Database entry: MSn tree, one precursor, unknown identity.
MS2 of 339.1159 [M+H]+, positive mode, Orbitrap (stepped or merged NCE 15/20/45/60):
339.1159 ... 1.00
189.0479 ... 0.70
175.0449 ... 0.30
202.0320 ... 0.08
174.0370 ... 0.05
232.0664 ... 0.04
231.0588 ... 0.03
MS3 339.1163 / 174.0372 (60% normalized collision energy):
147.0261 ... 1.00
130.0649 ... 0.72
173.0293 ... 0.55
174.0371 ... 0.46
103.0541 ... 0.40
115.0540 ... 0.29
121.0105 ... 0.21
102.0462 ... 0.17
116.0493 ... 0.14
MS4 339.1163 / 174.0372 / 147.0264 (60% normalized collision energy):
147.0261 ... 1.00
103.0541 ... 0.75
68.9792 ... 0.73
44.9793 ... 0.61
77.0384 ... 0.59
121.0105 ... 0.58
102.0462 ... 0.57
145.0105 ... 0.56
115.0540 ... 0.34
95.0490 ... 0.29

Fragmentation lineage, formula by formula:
C19H19N2O2S+, minus C9H11NO2 gives C10H8NS+, minus CHN gives C9H7S+
- Elemental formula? C19H18N2O2S
- Output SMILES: Cc1ccccc1OCC(=O)NCc1cncc(-c2ccsc2)c1
